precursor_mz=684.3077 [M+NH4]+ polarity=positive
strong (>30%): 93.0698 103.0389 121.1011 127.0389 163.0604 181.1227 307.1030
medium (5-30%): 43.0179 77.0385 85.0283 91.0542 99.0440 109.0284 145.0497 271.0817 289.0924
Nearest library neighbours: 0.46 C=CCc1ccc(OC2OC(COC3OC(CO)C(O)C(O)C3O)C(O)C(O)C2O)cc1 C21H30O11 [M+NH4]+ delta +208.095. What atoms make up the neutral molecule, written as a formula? C29H46O17. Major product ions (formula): 307.1030 C12H19O9+; 181.1227 C11H17O2+; 121.1011 C9H13+. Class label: Lipids and lipid-like molecules > Saccharolipids. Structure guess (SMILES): C=CC(C)(CCC=C(C)C(=O)OC)OC1OC(COC(=O)CC(C)(O)CC(=O)O)C(OC2OC(CO)C(O)C(O)C2O)C(O)C1O. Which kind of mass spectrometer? Orbitrap ID-X, MSn scans merged into one pseudo-MS2. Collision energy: NCE 15/20/40/60 merged.
